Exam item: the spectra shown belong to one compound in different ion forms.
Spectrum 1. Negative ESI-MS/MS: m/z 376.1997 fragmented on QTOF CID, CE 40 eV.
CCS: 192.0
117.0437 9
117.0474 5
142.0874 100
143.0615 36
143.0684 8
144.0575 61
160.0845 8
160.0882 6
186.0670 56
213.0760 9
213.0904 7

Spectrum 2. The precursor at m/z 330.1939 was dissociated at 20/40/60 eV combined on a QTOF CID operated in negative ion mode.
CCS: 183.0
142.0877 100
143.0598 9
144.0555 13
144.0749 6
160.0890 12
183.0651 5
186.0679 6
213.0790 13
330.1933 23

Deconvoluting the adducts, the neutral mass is 331.2015 from 376.1997 as [M+HCOO]-, 331.2012 from 330.1939 as [M-H]-.
Q: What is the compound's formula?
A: C17H25N5O2
Q: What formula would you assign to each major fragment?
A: from the [M-H]- precursor, 183.0651 C10H7N4-; 144.0555 C8H6N3-; 143.0598 C9H7N2-
Q: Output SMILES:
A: CC(C)CC(CO)NC(=O)NC(C)c1cccc(-n2cncn2)c1
